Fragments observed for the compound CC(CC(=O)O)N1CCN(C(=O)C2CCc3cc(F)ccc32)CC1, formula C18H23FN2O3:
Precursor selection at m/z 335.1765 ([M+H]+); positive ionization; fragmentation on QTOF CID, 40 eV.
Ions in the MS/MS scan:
109.0453 3 C7H6F+
113.1080 33 C6H13N2+
115.0549 6
133.0459 4 C9H6F+
135.0612 100 C9H8F+
173.1291 9 C8H17N2O2+
232.1135 3 C14H15FNO+
275.1569 7 C16H20FN2O+
CCS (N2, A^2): 180.1
